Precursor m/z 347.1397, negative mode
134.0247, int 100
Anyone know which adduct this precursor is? [M-H]-. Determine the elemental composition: C21H20N2O3. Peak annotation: 134.0247 C7H4NO2-. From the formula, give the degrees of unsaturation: 13. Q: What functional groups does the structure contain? amide, benzene ring, pyridine. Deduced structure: CC(Oc1ccccc1NC(=O)c1ccn(C)c(=O)c1)c1ccccc1. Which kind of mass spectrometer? Bruker timsTOF Pro 2. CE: 60 eV. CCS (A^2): 187.5.
